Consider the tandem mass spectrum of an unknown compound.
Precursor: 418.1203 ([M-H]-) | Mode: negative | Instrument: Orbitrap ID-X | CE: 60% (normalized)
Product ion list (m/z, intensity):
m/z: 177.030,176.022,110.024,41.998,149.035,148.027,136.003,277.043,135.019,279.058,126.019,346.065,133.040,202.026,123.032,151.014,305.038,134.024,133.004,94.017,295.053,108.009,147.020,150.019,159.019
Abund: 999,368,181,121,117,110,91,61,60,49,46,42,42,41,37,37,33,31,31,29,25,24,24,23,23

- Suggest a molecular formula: C20H19F2N3O5
- Translate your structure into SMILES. CC1CCOC2Cn3cc(C(=O)NCc4ccc(F)cc4F)c(=O)c(O)c3C(=O)N12
- Best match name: Dolutegravir
